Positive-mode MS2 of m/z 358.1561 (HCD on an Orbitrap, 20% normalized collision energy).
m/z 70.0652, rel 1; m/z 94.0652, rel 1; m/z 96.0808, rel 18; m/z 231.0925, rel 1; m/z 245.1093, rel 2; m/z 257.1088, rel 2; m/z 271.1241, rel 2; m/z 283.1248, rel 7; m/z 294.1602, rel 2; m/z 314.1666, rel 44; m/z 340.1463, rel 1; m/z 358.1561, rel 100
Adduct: [M+H]+
Neutral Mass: 357.1489
Formula: C19H20FN3O3
Fragments: 314.1666 C18H21FN3O+; 283.1248 C17H16FN2O+; 96.0808 C6H10N+
Neutral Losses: CO2 (carbon dioxide) to 314.1666
Class: Quinoline carboxylic acids
Smiles: CN1CC2CC1CN2c1cc2c(cc1F)c(=O)c(C(=O)O)cn2C1CC1
Name: Danofloxacin
